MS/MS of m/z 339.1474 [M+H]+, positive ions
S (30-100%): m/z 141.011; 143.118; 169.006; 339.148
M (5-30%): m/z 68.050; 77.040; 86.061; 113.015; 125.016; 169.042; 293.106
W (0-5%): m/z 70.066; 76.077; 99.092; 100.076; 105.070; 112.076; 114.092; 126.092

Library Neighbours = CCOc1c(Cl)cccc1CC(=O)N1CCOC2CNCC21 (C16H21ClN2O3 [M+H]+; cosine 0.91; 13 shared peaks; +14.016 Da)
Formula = C17H23ClN2O3
Fragments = 169.042 C9H10ClO+; 169.006 C8H6ClO2+; 143.118 C7H15N2O+; 141.011 C7H6ClO+; 113.015 C6H6Cl+; 86.061 C4H8NO+; 77.040 C6H5+; 68.050 C4H6N+
Smiles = CCOc1c(Cl)cccc1CC(=O)N1CC2OCCN(C)C2C1
Name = 1-[(4aS,7aR)-4-methyl-octahydropyrrolo[3,4-b][1,4]oxazin-6-yl]-2-(3-chloro-2-ethoxyphenyl)ethan-1-one
Instrument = Bruker timsTOF Pro 2
Collision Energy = 20/40/60 eV combined
Ccs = 173.8
